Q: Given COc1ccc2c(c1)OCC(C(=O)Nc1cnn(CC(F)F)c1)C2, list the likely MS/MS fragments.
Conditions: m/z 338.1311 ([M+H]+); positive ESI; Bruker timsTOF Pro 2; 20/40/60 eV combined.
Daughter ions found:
high (>30%): 137.0605 / 148.0687 / 163.0762 / 338.1317
mid (5-30%): 77.0390 / 79.0548 / 103.0547 / 105.0702 / 109.0652 / 135.0813 / 160.0687 / 184.0689 / 191.0710 / 202.0793
low (<5%): 91.0546 / 92.0300 / 94.0434 / 120.0576 / 121.0601 / 146.0531
CCS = 181.6
